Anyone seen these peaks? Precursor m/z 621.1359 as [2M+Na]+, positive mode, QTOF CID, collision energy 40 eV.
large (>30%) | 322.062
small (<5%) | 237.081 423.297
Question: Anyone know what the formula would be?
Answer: C12H14FN3O3S
